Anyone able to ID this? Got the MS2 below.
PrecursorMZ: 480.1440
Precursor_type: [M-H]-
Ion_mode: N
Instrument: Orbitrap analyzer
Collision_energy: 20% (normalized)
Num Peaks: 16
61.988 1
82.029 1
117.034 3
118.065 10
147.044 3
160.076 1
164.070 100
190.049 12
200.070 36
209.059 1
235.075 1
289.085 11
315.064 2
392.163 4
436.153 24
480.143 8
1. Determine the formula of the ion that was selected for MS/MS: C29H22NO6-
2. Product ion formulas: 436.153 C28H22NO4-; 190.049 C10H8NO3-; 164.070 C9H10NO2-
3. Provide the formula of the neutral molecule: C29H23NO6
4. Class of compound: Organic acids and derivatives > Carboxylic acids and derivatives
5. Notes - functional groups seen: carboxylic acid; amide; benzene ring; furan
6. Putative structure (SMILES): c1ccccc1-c1coc2cc3oc(=O)c(CC(=O)NC(Cc4ccccc4)C(=O)O)c(C)c3cc12
7. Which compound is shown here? EiM07-29223
